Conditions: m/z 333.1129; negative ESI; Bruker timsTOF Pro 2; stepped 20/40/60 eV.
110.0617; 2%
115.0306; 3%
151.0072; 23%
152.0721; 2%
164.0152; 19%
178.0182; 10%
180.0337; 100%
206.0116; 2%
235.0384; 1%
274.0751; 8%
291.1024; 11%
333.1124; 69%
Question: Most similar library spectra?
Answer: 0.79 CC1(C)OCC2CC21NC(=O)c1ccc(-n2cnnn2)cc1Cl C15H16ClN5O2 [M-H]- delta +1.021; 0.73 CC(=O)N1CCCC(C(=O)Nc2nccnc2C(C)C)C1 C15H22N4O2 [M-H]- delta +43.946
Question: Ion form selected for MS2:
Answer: [M-H]-
Question: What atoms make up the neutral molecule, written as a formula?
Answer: C16H19ClN4O2
Question: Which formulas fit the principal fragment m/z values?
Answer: 291.1024 C14H16ClN4O-; 180.0337 C8H7ClN3-; 151.0072 C7H4ClN2-
Question: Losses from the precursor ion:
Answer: C2H2O (ketene) to 291.1024
Question: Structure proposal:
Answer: C=C(C)CC(NC(C)=O)C(=O)NCc1nc2cc(Cl)ccc2[nH]1
